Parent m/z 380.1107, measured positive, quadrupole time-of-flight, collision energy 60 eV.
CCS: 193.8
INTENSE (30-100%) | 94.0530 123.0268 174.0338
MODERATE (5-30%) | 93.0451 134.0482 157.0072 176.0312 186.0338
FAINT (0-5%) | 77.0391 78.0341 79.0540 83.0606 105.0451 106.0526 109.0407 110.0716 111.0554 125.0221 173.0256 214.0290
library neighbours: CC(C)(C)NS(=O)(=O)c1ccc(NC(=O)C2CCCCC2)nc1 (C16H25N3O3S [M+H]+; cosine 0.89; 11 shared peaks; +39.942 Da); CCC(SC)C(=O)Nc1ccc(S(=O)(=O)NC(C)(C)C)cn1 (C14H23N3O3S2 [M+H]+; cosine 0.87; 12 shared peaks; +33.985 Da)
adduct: [M+H]+
formula: C17H21N3O3S2
fragments: 157.0072 C5H5N2O2S+; 134.0482 C7H6N2O+; 123.0268 C7H7S+; 94.0530 C5H6N2+; 93.0451 C5H5N2+
groups: amide, sulfonamide, thioether, benzene ring, pyridine
smiles: CC(C)(C)NS(=O)(=O)c1ccc(NC(=O)CSc2ccccc2)nc1
name: N-[5-(tert-butylsulfamoyl)pyridin-2-yl]-2-(phenylsulfanyl)acetamide
